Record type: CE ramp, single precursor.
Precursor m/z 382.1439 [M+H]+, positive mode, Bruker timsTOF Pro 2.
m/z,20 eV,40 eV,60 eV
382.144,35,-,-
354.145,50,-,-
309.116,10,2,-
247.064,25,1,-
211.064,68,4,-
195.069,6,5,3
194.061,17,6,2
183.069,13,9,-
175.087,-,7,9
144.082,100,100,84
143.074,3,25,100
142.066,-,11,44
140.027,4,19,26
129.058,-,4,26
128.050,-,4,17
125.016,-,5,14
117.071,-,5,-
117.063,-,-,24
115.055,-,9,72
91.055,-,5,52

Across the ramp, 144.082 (C10H10N+) is the base peak at the low end and 143.074 (C10H9N+) at the high end.
{"fragments": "211.064 C10H12ClN2O+; 183.069 C9H12ClN2+; 144.082 C10H10N+; 143.074 C10H9N+; 142.066 C10H8N+; 140.027 C7H7ClN+; 129.058 C9H7N+; 128.050 C9H6N+", "formula": "C20H20ClN5O", "smiles": "Cc1ccccc1-n1cc(CN2CCNC(=O)C2c2ccccc2Cl)nn1"}
